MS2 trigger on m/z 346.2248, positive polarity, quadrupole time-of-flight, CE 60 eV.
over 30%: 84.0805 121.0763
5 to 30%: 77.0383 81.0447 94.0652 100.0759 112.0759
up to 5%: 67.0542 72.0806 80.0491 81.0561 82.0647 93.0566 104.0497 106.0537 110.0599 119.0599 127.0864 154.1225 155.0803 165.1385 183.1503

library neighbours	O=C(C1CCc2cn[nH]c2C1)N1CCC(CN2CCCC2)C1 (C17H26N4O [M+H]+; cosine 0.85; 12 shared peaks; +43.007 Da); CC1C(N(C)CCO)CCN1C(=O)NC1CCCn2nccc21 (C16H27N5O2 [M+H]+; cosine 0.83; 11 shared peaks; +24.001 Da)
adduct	[M+H]+
candidate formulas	C13H30F3N5S (+0.4 ppm), C18H27N5O2 (+3.0 ppm), C15H31ClF3N3 (+4.8 ppm), C13H27F4N5O (+6.8 ppm), C13H25F2N9 (-7.5 ppm); 17 CHNOPSFCl formulas within 10 ppm
formula	C18H27N5O2
fragments	121.0763 C7H9N2+, 94.0652 C6H8N+, 84.0805 C5H10N+
groups	amide, urea, piperidine, pyrazole
smiles	O=C(NCC1CC1)C1CCCN(C(=O)NC2CCCc3cn[nH]c32)C1
name	N3-(cyclopropylmethyl)-N1-(4,5,6,7-tetrahydro-1H-indazol-7-yl)piperidine-1,3-dicarboxamide
